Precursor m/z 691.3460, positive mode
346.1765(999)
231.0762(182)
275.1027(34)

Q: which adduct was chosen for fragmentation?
[2M+H]+
Which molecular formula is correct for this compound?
C18H23N3O4
Does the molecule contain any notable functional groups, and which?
amide; benzene ring; morpholine; pyrimidine
Molecular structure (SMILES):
CCC1CN(C(=O)c2ccc3c(=O)n(C(C)C)c(=O)[nH]c3c2)CCO1
What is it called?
7-(2-ethylmorpholine-4-carbonyl)-3-(propan-2-yl)-1,2,3,4-tetrahydroquinazoline-2,4-dione
Which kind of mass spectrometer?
Bruker timsTOF Pro 2
Energy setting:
40 eV
CCS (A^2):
265.1
